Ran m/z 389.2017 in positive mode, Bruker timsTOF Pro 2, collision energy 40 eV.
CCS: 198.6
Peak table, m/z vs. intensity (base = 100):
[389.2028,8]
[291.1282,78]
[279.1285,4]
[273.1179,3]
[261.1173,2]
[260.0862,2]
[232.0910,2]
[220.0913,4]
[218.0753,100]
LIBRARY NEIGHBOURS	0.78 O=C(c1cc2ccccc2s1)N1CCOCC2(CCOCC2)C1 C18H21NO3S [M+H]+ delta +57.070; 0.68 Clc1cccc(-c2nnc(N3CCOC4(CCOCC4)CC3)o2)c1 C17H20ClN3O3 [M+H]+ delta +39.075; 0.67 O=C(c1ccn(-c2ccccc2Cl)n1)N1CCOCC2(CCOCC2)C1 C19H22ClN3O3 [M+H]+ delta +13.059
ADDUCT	[M+H]+
NEUTRAL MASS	388.1933
FORMULA	C20H28N4O2S
PRECURSOR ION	C20H29N4O2S+
FRAGMENTS	291.1282 C14H19N4OS+, 279.1285 C13H19N4OS+, 273.1179 C14H17N4S+, 220.0913 C11H14N3S+, 218.0753 C11H12N3S+
SMILES	Nc1nc(CN2CCOC3(CCOCC3)CC2)nc2sc3c(c12)CCCC3
